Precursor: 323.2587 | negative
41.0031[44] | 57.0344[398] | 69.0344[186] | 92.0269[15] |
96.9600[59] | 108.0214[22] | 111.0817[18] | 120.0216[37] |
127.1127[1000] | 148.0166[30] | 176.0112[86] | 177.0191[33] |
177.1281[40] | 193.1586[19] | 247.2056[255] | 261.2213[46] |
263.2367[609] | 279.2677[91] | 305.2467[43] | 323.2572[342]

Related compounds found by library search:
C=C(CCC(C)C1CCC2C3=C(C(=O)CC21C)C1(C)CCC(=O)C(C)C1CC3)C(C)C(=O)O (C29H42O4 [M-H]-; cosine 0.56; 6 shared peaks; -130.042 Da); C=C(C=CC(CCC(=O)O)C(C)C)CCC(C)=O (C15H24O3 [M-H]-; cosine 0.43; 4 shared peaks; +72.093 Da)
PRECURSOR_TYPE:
[M-H]-
Formulas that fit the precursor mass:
C20H36O3 (-1.4 ppm), C13H33FN6O2 (+3.3 ppm)
What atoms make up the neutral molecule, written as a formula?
C20H36O3
Product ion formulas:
279.2677 C19H35O-, 263.2367 C18H31O-, 261.2213 C18H29O-, 247.2056 C17H27O-, 127.1127 C8H15O-, 69.0344 C4H5O-, 57.0344 C3H5O-, 41.0031 C2HO-
Into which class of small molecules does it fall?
Lipids and lipid-like molecules > Prenol lipids > Diterpenoids
State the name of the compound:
Labdanolic acid
What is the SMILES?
C(C(=O)O)C(C)CCC1C(C)(O)CCC2C(C)(C)CCCC21C
Instrument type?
Orbitrap ID-X
Energy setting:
NCE 60
